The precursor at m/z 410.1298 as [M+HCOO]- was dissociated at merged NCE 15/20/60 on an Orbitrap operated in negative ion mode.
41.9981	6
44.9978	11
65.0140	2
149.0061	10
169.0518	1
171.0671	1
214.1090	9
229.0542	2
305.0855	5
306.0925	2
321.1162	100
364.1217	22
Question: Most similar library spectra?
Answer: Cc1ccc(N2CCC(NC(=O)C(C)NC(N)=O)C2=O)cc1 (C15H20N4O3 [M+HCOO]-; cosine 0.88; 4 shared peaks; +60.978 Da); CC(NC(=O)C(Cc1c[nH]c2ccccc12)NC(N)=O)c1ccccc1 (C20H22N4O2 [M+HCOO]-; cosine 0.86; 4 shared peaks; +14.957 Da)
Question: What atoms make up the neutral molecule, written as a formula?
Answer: C19H19N5OS
Question: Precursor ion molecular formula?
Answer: C20H20N5O3S-
Question: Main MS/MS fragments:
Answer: 305.0855 C17H13N4S-, 149.0061 C8H5OS-, 41.9981 CNO-
Question: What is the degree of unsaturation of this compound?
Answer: 13
Question: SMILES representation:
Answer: CCc1c(C#N)c(SC(C(N)=O)c2ccccc2)nc(N(C)C)c1C#N
